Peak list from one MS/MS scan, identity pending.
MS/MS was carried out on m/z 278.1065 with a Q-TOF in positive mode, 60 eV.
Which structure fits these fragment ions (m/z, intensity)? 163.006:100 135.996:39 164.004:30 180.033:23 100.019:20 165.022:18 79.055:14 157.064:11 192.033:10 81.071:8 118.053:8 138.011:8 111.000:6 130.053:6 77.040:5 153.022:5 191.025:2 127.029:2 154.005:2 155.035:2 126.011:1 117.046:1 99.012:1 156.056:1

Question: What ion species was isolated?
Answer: [M+H]+
Question: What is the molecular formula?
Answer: C14H16ClN3O
Question: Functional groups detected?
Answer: aniline nitrogen, benzene ring, pyrimidine, aryl chloride
Question: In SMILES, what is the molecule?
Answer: Clc1ccc2c(NC3CCCOCC3)ncnc2c1
